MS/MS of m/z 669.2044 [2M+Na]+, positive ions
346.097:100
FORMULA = C18H14FN3O2
PRECURSOR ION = C36H28F2N6NaO4+
INSTRUMENT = Bruker timsTOF Pro 2
COLLISION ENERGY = 20/40/60 eV combined
CCS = 249.6
